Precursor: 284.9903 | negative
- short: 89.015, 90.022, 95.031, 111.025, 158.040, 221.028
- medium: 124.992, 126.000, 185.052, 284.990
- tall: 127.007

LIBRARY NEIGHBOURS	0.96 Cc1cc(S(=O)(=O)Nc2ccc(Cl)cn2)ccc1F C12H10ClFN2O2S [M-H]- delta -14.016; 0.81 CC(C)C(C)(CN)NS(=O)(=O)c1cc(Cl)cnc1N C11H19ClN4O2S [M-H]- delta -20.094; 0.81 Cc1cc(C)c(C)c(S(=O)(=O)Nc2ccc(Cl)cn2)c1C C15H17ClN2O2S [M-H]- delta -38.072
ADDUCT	[M-H]-
FORMULA	C11H8ClFN2O2S
SMILES	S(=O)(=O)(Nc1ccc(Cl)cn1)c1ccc(F)cc1
INSTRUMENT	Bruker timsTOF Pro 2
COLLISION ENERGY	40 eV
CCS	156.6
